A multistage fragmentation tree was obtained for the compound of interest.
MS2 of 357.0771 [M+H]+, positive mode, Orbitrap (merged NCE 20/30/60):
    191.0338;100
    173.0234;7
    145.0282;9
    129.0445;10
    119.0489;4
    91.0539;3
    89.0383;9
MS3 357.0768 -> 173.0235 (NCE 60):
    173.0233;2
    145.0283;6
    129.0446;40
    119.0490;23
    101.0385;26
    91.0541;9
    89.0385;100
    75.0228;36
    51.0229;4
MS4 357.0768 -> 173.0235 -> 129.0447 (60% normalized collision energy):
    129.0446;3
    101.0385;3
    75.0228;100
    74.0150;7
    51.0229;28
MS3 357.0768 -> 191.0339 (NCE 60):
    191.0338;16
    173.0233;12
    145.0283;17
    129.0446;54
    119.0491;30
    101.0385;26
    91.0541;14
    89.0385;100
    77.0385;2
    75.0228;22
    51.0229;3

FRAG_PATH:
C22H13O5+ -(C12H8O2)-> C10H5O3+
1. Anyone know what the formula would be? C22H12O5
2. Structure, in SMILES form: O=C(c1cc2ccccc2oc1=O)c1coc2c1cc(O)c1ccccc12
3. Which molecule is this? 3-[(5-hydroxynaphtho[1,2-b]furan-3-yl)carbonyl]-2H-chromen-2-one
